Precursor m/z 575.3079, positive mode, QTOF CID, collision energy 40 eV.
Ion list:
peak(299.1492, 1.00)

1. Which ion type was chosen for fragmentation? [2M+Na]+
2. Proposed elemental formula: C14H20N4O2
